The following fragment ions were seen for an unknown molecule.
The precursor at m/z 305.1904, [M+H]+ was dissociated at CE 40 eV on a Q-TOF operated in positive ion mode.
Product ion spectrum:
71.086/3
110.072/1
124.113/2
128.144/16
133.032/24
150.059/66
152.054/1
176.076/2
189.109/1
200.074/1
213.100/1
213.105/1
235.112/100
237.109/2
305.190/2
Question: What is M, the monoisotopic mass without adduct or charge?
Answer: 304.1821
Question: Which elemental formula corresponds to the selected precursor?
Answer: C14H29N2O3S+
Question: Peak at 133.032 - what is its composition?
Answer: C5H9O2S+
Question: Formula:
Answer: C14H28N2O3S
Question: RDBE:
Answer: 2
Question: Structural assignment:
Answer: CCN(CC(=O)NCC1CCS(=O)(=O)C1)C(C)C(C)C
